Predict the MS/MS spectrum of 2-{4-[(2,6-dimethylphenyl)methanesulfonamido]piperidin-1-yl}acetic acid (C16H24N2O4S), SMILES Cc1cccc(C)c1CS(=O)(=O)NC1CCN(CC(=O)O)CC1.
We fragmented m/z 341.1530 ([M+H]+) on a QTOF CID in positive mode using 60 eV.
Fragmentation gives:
77.039; 6.6 "C6H5+"
79.054; 2.2 "C6H7+"
91.055; 39.5 "C7H7+"
93.070; 3.0 "C7H9+"
103.054; 11.4 "C8H7+"
104.063; 10.9 "C8H8+"
115.054; 7.3
117.070; 14.0 "C9H9+"
119.086; 100.0 "C9H11+"
Ion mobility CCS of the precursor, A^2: 177.4
